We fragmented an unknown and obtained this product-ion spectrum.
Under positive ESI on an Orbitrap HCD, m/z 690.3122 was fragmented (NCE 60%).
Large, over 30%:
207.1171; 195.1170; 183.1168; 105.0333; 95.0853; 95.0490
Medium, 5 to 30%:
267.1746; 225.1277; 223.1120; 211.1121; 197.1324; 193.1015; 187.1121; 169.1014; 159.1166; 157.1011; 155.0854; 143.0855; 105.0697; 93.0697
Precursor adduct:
[M+NH4]+
What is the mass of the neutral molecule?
672.2782
Neutral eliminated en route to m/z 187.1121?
C22H33NO12
Do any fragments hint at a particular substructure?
105.0333 = benzoyl
Composition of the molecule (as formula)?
C35H44O13
Inferred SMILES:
CC(=O)OC1C2(O)CC(C)C(OC(=O)c3ccccc3)C2C(OC(=O)CO)C2(OC(C)=O)CC3C(=O)C(C)(C)CC3C1(C)C2OC(C)=O
Which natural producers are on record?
Euphorbia paralias
